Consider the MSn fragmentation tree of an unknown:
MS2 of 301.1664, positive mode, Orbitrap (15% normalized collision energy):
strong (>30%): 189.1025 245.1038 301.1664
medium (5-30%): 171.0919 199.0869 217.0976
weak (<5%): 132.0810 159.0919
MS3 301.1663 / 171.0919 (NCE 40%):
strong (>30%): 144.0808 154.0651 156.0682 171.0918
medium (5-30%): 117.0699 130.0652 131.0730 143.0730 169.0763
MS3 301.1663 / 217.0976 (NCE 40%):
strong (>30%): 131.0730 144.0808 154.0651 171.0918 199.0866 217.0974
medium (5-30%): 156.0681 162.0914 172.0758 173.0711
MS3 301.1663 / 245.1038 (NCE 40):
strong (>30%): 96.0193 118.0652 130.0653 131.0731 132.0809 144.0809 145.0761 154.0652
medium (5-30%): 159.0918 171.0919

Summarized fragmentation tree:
C16H21N4O2+, minus C4H8 gives C12H13N4O2+
ADDUCT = [M+H]+
FORMULA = C16H20N4O2
SMILES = CC(C)(C)n1cc(C(=O)N2CC(CO)c3ccccc32)nn1
